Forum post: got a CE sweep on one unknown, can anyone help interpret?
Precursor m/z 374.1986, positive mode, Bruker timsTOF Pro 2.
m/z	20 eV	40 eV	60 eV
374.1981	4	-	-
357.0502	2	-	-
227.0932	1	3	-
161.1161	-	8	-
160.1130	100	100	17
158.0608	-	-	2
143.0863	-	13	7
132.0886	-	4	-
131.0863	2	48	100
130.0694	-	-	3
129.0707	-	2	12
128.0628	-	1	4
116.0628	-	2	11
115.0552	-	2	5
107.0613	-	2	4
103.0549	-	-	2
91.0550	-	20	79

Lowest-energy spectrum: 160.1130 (C11H14N+) on top. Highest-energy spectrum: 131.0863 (C10H11+) on top.
Precursor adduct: [M+H]+
Determine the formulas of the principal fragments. 160.1130 C11H14N+; 143.0863 C11H11+; 131.0863 C10H11+; 129.0707 C10H9+; 116.0628 C9H8+; 91.0550 C7H7+
Formula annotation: C22H23N5O
Top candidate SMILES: Cc1ccc2c(c1)c(=O)n(C)c1nnc(CN3CCCC3c3ccccc3)n21
Compound: 4,7-dimethyl-1-[(2-phenylpyrrolidin-1-yl)methyl]-4H,5H-[1,2,4]triazolo[4,3-a]quinazolin-5-one
